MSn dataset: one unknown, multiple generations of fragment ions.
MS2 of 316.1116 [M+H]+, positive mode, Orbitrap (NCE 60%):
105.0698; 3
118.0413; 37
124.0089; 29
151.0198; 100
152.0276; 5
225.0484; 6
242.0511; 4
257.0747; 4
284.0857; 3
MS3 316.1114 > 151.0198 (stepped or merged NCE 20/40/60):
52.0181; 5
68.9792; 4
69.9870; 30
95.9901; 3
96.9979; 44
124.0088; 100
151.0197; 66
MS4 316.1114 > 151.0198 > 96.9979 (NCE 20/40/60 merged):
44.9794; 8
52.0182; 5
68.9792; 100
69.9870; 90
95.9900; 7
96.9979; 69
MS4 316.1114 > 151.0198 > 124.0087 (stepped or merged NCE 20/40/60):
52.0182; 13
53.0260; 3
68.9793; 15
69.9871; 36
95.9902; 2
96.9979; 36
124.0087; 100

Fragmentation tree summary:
C16H18N3O2S+ -(C10H13O2)-> C6H5N3S+ -(C2H2N2)-> C4H3NS+
C16H18N3O2S+ -(C10H13O2)-> C6H5N3S+ -(CHN)-> C5H4N2S+
- Provide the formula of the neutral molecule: C16H17N3O2S
- Suggested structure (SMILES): c12ccsc1c(NCC(OC)c1ccccc1OC)ncn2
